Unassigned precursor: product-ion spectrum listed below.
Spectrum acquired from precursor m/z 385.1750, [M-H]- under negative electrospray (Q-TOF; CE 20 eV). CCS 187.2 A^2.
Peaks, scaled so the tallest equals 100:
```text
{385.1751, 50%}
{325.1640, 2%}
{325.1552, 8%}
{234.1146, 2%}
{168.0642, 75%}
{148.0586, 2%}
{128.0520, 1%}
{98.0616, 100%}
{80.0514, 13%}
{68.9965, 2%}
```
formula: C19H25F3N2O3
smiles: CC1C(C(F)(F)F)OCCN1C(=O)NCC1(c2ccccc2)CCOCC1
